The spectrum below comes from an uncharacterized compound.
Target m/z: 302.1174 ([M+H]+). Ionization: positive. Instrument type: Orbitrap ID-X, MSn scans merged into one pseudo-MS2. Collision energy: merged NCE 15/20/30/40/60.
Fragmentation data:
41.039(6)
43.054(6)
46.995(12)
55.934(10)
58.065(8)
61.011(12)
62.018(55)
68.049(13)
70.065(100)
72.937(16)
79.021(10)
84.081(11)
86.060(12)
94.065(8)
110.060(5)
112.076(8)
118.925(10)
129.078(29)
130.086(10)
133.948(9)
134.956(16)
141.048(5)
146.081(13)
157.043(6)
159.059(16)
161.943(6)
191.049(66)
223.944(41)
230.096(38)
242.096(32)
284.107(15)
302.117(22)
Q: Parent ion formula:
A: C12H20N3O4S+
Q: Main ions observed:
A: 242.096 C10H16N3O2S+, 230.096 C9H16N3O2S+, 70.065 C4H8N+
Q: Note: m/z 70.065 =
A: C4H8N+
Q: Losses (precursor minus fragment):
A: C2H4O2 (acetic acid) to 242.096
Q: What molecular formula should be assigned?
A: C12H19N3O4S
Q: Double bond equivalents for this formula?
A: 5
Q: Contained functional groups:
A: carboxylic acid; sulfonamide; imidazole
Q: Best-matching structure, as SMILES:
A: CC(C)c1ncc(S(=O)(=O)N(CCC(=O)O)C2CC2)[nH]1
